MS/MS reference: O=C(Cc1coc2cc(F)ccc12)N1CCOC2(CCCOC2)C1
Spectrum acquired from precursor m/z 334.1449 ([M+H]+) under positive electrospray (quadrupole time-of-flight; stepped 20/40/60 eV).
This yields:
strong (>30%): 97.0651 [C6H9O+] 334.1454 [C18H21FNO4+] 149.0401 [C9H6FO+]
medium (5-30%): 250.0875 [C13H13FNO3+] 79.0542 [C6H7+] 101.0390 [C8H5+] 74.0600 [C3H8NO+]
weak (<5%): 221.0613 [C12H10FO3+] 189.0348 [C11H6FO2+] 77.0386 [C6H5+] 158.1178 [C8H16NO2+] 114.0916 [C6H12NO+]
Collision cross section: 175.1
